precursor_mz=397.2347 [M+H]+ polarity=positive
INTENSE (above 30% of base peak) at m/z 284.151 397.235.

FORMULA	C21H28N6O2
SMILES	C(C(=O)N1CCCCC1)N1CCN(C(=O)c2ccc3c(NC)ncnc3c2)CC1
INSTRUMENT	Orbitrap ID-X
COLLISION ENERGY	NCE 20%
